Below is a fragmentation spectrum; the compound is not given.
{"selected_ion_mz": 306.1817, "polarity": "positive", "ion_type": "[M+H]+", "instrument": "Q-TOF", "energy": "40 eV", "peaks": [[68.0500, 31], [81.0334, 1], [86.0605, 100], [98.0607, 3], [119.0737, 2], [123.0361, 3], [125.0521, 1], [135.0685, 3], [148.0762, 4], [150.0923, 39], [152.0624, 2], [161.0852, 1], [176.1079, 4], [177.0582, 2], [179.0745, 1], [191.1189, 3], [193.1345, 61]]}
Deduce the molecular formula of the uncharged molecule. C16H23N3O3. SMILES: COc1cccc(N2CCN(C(=O)C3CC(O)CN3)CC2)c1. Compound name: 5-[4-(3-methoxyphenyl)piperazine-1-carbonyl]pyrrolidin-3-ol.
